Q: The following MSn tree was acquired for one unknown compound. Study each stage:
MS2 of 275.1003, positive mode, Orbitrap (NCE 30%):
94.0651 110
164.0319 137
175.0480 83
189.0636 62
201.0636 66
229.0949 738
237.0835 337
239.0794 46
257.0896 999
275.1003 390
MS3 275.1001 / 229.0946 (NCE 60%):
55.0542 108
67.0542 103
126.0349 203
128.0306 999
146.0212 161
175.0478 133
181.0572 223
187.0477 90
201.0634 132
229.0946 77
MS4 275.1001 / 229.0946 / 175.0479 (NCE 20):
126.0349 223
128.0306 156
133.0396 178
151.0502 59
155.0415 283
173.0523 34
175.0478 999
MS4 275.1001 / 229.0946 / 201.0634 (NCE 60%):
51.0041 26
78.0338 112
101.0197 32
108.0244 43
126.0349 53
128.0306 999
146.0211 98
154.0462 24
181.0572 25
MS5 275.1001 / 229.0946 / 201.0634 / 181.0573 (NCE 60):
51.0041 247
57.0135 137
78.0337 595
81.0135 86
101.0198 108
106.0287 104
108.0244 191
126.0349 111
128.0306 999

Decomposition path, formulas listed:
C12H14F3N2O2+, minus CH2O2 gives C11H12F3N2+, minus C4H6 gives C7H6F3N2+
C12H14F3N2O2+, minus CH2O2 gives C11H12F3N2+, minus C2H4 gives C9H8F3N2+, minus FH gives C9H7F2N2+
{"adduct": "[M+H]+", "formula": "C12H13F3N2O2", "smiles": "O=C(O)C1CCCN(c2ncccc2C(F)(F)F)C1"}
